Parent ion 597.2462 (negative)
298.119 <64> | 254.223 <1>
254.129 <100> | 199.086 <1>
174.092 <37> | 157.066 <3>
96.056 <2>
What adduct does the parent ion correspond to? [2M-H]-. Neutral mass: 299.1270. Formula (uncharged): C16H17N3O3. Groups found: carboxylic acid; amide; benzene ring; pyrazole. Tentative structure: c1cccc(C)c1C1CC1C(=O)Nc1ccn(CC(=O)O)n1. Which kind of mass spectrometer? Bruker timsTOF Pro 2. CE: 40 eV. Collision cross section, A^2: 244.3.
